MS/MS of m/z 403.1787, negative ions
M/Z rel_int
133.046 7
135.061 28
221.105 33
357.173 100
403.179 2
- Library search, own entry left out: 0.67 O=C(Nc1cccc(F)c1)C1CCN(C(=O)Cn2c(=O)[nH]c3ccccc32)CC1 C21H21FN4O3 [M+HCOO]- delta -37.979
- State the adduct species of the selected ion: [M+HCOO]-
- Formula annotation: C19H23FN4O2
- Write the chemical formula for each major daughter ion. 357.173 C19H22FN4O2-, 221.105 C10H13N4O2-, 135.061 C9H8F-, 133.046 C9H6F-
- Which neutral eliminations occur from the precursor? CH2O2 (formic acid from the adduct) to 357.173
- Assigned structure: Fc1ccc(C=CCC(=O)NCC2CC(c3nncn3C)CC2O)cc1
- Which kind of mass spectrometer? Bruker timsTOF Pro 2
- Which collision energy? stepped 20/40/60 eV
- CCS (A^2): 191.4
